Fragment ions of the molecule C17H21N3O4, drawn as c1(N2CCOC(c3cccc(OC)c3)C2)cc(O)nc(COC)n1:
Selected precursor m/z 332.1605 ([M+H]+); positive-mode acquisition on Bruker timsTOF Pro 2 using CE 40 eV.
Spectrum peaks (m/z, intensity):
89.072,"38"
111.056,"71"
160.077,"30"
173.084,"32"
182.058,"33"
182.093,"100"
186.092,"26"
215.082,"32"
217.111,"39"
230.117,"29"
256.109,"30"
259.108,"52"
